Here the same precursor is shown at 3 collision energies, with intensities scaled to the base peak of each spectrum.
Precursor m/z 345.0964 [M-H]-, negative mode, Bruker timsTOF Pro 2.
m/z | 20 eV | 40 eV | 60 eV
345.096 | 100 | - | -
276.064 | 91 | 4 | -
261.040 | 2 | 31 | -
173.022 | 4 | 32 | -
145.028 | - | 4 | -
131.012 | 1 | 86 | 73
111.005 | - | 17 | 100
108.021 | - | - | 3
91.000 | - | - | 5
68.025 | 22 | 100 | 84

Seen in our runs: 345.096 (C17H12F3N4O-) tops the low-energy scan, 111.005 (C6HF2-) tops the high-energy scan.
Q: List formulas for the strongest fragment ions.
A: 276.064 C15H9F3NO-, 173.022 C8H4F3O-, 131.012 C6H2F3-, 111.005 C6HF2-, 68.025 C2H2N3-
Q: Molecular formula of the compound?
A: C17H13F3N4O
Q: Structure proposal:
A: O=C(NC(Cn1cncn1)c1ccccc1)c1cc(F)c(F)c(F)c1
